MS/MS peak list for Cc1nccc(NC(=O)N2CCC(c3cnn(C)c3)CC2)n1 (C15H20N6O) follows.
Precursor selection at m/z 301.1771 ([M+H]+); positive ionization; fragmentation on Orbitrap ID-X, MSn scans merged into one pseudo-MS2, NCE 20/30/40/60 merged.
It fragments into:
BEGIN PEAKS
40.0182 0.102
42.0338 0.172
52.0182 0.133
55.0542 0.303
56.0131 0.092
56.0494 0.297
66.0338 0.087
68.0130 0.081
69.0446 0.077
70.0286 0.142
84.0807 0.514
93.0446 0.177
95.0239 0.355
95.0603 0.369
111.0552 0.307
136.0504 0.739
149.1072 0.106
164.0818 0.093
166.1338 1.000
192.1131 0.136
END PEAKS
